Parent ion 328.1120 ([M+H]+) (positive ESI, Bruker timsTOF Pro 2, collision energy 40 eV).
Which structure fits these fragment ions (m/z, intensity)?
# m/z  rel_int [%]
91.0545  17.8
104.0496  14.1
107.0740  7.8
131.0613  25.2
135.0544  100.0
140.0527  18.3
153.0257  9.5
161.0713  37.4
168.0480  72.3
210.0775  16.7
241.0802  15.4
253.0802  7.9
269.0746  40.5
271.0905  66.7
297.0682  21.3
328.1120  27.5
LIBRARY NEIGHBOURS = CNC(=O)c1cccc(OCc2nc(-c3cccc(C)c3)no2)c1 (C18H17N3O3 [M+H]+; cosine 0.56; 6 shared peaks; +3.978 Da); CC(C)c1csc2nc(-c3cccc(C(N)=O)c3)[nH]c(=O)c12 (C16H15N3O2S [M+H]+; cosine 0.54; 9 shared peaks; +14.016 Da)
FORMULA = C17H17N3O2S
NEUTRAL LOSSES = CH5N (methylamine) to 297.0682
SMILES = c1(=O)[nH]c(-c2cccc(C(=O)NC)c2)nc2sc(C)c(CC)c12
